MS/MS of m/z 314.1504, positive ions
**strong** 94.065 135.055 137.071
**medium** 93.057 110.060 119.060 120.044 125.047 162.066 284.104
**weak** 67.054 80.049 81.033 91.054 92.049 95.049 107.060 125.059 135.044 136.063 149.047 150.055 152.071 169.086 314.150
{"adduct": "[M+H]+", "formula": "C17H19N3O3", "rdbe": "10", "groups": "amide; methoxy; benzene ring; pyridine", "smiles": "CCOc1ccc(C=NNC(=O)c2ccc(C)nc2)cc1OC", "instrument": "Orbitrap ID-X", "collision_energy": "NCE 45"}
